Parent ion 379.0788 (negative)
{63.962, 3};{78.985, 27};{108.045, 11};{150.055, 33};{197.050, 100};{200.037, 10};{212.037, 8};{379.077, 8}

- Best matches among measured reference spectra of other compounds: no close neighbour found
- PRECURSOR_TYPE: [M-H]-
- Which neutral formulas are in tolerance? C17H20N2O4S2 (-1.0 ppm), C13H17FN2O10 (-1.7 ppm), C17H24Cl2FO2P (-3.7 ppm), C11H16F4N2O8 (+4.7 ppm); 86 CHNOPSFCl formulas within 5 ppm
- Neutral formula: C17H20N2O4S2
- Contained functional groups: aniline nitrogen; sulfonamide; benzene ring
- Resolved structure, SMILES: CS(=O)(=O)Nc1c(C)ccc(S(=O)(=O)N2CCc3ccccc32)c1C
- Instrument: Orbitrap ID-X
- Energy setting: NCE 30
